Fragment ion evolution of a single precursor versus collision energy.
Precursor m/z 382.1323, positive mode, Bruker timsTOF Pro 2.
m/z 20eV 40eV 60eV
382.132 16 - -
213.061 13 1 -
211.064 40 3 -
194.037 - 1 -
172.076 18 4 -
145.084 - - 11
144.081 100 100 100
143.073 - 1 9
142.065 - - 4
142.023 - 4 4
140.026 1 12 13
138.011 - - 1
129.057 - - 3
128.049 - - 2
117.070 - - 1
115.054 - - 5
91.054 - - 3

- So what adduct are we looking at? [M+H]+
- Formula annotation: C21H20ClN3O2
- What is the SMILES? Cc1ccc2c(CC(=O)NC3CCN(c4ccc(Cl)cc4)C3=O)c[nH]c2c1
